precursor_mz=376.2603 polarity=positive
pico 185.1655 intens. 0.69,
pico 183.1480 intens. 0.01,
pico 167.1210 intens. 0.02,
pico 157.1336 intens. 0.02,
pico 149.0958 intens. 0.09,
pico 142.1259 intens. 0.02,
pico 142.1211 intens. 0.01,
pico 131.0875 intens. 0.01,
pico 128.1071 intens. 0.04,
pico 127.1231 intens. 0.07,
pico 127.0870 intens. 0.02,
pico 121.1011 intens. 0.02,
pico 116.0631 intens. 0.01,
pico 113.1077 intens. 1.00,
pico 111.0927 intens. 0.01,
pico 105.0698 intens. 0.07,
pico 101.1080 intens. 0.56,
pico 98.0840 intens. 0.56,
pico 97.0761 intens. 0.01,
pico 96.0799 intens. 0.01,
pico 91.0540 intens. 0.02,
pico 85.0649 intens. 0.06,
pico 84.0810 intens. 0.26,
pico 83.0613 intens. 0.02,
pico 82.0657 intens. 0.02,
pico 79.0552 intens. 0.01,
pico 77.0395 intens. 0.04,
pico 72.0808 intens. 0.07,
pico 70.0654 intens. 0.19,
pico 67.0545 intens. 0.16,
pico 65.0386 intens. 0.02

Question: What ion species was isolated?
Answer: [M+H]+
Question: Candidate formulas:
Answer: C21H33N3O3 (+2.2 ppm), C26H33NO (-8.5 ppm), C18H35ClFN5 (-9.3 ppm); 21 CHNOPSFCl formulas within 10 ppm
Question: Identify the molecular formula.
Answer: C21H33N3O3
Question: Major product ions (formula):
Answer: 185.1655 C10H21N2O+; 149.0958 C10H13O+; 113.1077 C6H13N2+; 101.1080 C5H13N2+; 98.0840 C5H10N2+; 84.0810 C5H10N+; 70.0654 C4H8N+; 67.0545 C5H7+
Question: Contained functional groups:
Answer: phenol; tertiary amine; urea; benzene ring; piperazine
Question: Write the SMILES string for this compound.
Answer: C1C(C)N(C(=O)NCCc2cc(C)c(O)c(C)c2)CCN1C1CCOCC1
Question: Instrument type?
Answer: Bruker timsTOF Pro 2
Question: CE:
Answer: 60 eV
Question: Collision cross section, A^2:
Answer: 184.7
